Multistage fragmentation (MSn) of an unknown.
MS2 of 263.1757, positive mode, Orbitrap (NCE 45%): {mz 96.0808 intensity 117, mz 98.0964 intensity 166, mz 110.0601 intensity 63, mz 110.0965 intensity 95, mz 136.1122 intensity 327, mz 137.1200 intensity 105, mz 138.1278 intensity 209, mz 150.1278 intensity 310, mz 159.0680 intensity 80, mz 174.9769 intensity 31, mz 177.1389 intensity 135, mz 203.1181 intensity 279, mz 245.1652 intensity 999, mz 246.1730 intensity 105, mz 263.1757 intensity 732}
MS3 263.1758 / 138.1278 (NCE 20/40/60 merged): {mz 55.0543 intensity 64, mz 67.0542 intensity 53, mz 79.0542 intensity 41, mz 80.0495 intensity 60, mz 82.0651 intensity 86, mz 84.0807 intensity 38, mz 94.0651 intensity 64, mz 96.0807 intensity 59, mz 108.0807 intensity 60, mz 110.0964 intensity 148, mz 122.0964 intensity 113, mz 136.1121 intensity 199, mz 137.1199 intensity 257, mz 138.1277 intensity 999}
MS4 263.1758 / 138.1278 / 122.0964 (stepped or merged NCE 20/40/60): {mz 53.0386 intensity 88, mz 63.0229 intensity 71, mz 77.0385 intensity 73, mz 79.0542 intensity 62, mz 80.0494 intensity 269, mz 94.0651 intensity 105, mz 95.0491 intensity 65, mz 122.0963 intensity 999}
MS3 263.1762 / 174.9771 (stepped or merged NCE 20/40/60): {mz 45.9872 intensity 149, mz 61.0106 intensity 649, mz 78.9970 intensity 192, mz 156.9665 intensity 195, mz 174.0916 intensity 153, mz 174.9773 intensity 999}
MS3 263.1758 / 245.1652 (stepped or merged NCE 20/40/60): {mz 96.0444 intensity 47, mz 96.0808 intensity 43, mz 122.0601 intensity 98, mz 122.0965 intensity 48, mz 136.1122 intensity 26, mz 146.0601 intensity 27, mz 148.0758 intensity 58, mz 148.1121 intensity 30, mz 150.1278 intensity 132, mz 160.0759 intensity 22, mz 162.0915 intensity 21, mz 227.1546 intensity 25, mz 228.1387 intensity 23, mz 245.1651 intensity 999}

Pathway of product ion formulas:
C15H23N2O2+, minus C6H7NO2 gives C9H16N+, minus CH4 gives C8H12N+
C15H23N2O2+, minus H2O gives C15H21N2O+
Q: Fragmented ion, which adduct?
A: [M+H]+
Q: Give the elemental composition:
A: C15H22N2O2
Q: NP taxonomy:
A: Alkaloids / Lysine alkaloids
Q: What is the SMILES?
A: O=C1C=CCC2C3CCC[N+]4([O-])CCCC(CN12)C34
Q: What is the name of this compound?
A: Oxysophocarpine
